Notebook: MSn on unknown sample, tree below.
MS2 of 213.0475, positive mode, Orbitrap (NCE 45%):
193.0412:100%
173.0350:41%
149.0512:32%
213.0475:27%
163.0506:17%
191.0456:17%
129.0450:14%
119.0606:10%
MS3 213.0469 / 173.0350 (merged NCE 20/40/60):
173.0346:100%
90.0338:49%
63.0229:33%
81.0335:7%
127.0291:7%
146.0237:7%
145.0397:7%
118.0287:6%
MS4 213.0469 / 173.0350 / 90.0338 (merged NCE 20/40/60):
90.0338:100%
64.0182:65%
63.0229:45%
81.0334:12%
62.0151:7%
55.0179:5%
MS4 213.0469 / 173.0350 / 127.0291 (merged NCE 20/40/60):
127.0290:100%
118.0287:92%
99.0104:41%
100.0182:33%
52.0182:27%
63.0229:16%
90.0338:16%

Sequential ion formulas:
C9H7F2N2O2+, minus F2H2 gives C9H5N2O2+, minus CH2O2 gives C8H3N2+
Which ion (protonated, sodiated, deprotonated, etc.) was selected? [M+H]+
Which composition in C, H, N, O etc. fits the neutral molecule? C9H6F2N2O2
Which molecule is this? 2-(difluoromethyl)-1H-1,3-benzodiazole-5-carboxylic acid
Propose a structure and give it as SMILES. O=C(O)c1ccc2nc(C(F)F)[nH]c2c1
